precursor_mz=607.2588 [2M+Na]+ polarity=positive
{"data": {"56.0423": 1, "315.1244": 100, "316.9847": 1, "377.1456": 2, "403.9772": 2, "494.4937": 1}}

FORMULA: C16H21ClN2O
RDBE: 7
INSTRUMENT: Bruker timsTOF Pro 2
COLLISION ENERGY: 20 eV
CCS: 251.8
